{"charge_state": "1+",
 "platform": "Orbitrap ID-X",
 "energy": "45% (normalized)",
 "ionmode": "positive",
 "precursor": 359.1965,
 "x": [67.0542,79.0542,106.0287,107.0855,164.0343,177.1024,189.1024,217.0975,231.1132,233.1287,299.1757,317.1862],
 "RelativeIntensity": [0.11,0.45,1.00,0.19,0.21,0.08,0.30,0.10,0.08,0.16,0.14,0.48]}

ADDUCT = [M+H]+
PRECURSOR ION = C20H27N2O4+
FRAGMENTS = 317.1862 C18H25N2O3+; 189.1024 C11H13N2O+; 164.0343 C8H6NO3+; 106.0287 C6H4NO+; 79.0542 C6H7+
FORMULA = C20H26N2O4
SMILES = COC(=O)c1ccnc(C(=O)N2CC(C)(C)OC3(CC4CCC3C4)C2)c1
